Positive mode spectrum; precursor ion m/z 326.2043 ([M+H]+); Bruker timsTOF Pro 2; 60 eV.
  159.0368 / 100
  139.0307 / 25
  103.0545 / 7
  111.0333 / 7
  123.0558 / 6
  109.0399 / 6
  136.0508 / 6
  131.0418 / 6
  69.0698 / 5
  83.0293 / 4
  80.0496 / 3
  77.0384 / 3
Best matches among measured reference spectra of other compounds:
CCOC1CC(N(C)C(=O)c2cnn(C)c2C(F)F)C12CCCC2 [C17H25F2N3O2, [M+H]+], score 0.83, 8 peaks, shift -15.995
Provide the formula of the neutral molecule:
C17H25F2N3O
Output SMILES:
CCC1CCC(N(C(=O)c2cnn(C)c2C(F)F)C2CC2)CC1
